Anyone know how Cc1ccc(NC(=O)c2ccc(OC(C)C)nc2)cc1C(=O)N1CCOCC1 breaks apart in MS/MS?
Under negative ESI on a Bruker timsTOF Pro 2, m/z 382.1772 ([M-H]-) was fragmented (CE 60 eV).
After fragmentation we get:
low abundance (<5%): [136.0774; 184.0772; 243.1130]
less abundant (5-30%): [93.0223; 94.0303; 132.0451; 223.0518; 251.0470; 310.1203]
abundant (>30%): [224.0592; 338.1153]
CCS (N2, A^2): 205.1
